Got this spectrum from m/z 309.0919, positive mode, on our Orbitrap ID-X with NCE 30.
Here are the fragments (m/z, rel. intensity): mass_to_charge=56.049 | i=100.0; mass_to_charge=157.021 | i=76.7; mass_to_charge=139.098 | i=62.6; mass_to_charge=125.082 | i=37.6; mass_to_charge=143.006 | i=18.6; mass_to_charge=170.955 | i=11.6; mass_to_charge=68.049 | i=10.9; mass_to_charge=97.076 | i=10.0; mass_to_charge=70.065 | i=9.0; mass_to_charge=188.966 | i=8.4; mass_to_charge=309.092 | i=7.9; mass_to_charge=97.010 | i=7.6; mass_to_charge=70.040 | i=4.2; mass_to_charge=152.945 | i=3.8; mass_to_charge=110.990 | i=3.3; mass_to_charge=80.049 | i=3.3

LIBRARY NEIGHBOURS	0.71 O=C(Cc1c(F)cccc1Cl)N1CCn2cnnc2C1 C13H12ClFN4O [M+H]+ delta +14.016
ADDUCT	[M+H]+
NEUTRAL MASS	308.0840
FORMULA	C14H14ClFN4O
FRAGMENTS	157.021 C8H7ClF+; 143.006 C7H5ClF+; 139.098 C6H11N4+; 125.082 C5H9N4+; 56.049 C3H6N+
SMILES	O=C(CCc1c(F)cccc1Cl)N1CC(n2ccnn2)C1
